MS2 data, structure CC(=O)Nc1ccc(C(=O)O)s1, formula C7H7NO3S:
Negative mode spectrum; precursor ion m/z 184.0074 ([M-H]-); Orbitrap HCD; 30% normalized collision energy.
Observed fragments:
MAJOR, > 30 %: [96.999 / 140.017]
MODERATE, 5–30 %: [56.980 / 98.006 / 106.029 / 111.986 / 140.988]
MINOR, ≤ 5 %: [184.006]
